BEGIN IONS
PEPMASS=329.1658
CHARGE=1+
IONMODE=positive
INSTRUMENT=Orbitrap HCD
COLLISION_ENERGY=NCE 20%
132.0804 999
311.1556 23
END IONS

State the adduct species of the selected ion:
[M+H]+
Which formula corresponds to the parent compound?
C19H21FN2O2
Contained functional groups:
alcohol; urea; benzene ring; aryl fluoride
What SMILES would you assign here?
c12ccccc1C(O)C(NC(=O)NC(C)Cc1ccccc1F)C2
Which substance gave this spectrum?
rac-1-[1-(2-fluorophenyl)propan-2-yl]-3-[(1R,2R)-1-hydroxy-2,3-dihydro-1H-inden-2-yl]urea
